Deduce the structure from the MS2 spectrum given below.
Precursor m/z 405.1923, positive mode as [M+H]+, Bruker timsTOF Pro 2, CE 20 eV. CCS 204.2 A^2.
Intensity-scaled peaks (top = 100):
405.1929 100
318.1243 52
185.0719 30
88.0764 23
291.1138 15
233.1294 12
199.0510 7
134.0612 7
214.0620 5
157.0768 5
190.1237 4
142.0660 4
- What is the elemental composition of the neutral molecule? C23H24N4O3
- Connectivity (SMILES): COc1ccc(-c2nc(C#N)c(NCC(c3ccccc3)N3CCOCC3)o2)cc1
